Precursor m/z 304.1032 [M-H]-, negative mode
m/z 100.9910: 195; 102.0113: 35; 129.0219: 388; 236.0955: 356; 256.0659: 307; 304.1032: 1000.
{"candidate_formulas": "C13H18ClF2N3O (-0.6 ppm), C11H14F3N5O2 (+1.7 ppm), C11H20ClN5OS (+9.1 ppm), C8H18F3N5O2S (-9.4 ppm), C10H20N5O2PS (+9.6 ppm); 36 CHNOPSFCl formulas within 10 ppm", "formula": "C13H18ClF2N3O", "precursor_ion": "C13H17ClF2N3O-", "smiles": "CCn1ncc(Cl)c1C(=O)NC1(C(F)F)CCCCC1", "name": "4-chloro-N-[1-(difluoromethyl)cyclohexyl]-1-ethyl-1H-pyrazole-5-carboxamide", "instrument": "Bruker timsTOF Pro 2", "collision_energy": "20 eV", "ccs": "162.5"}
